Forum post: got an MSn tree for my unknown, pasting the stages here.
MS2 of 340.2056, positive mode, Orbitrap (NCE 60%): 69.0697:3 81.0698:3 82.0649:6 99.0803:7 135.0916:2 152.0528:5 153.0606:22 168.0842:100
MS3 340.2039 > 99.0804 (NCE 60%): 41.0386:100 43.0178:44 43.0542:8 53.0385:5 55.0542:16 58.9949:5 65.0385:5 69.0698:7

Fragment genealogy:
C17H30N3O2S+ -(C11H19N3OS)-> C6H11O+
Ion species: [M+H]+. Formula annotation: C17H29N3O2S. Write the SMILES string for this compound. CC(NC(=O)N(C)CC1CCOCC1)c1nc(C(C)(C)C)cs1.
